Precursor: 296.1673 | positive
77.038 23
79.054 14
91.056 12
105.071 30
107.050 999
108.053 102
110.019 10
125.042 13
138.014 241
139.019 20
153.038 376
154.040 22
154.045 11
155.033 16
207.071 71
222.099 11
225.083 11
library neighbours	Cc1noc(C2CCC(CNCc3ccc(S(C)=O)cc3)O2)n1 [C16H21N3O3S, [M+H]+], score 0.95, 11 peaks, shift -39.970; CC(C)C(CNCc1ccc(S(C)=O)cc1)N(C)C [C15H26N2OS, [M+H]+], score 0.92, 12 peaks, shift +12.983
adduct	[M+H]+
candidate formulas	C16H25NO2S (-2.0 ppm), C9H22FN7OS (+3.3 ppm), C14H24F3NS (+6.3 ppm); 16 CHNOPSFCl formulas within 10 ppm
formula	C16H25NO2S
groups	secondary amine; benzene ring
smiles	CS(=O)c1ccc(CNC2CC(C)(C)OC2(C)C)cc1
instrument	Bruker timsTOF Pro 2
collision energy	40 eV
ccs	177.0
